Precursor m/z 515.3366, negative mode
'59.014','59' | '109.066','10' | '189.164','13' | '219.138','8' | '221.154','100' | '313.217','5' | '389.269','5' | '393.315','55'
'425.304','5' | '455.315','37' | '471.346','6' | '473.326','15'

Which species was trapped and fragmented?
[M-H]-
What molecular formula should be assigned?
C31H48O6
Do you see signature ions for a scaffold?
59.014 = acetate or sugar cross-ring ion
Unsaturation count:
8
What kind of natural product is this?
Terpenoids; Triterpenoids
Exam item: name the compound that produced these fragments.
fusidic acid
Candidate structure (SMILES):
CC(=O)OC1CC2(C)C(CC(O)C3C4(C)CCC(O)C(C)C4CCC32C)C1=C(CCC=C(C)C)C(=O)O
Which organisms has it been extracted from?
Escherichia coli
Which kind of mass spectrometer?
Orbitrap ID-X
Collision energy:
NCE 30
